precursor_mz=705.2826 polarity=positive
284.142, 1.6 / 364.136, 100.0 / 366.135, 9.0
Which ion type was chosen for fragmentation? [2M+Na]+. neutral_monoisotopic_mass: 341.1461. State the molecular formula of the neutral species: C17H24FNO3S. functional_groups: amide; sulfone; benzene ring; aryl fluoride. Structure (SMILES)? CC(CS(C)(=O)=O)C(=O)NC(c1ccccc1F)C1CCCC1. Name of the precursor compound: N-[cyclopentyl(2-fluorophenyl)methyl]-3-methanesulfonyl-2-methylpropanamide. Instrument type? Bruker timsTOF Pro 2. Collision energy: 60 eV. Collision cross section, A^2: 254.1.
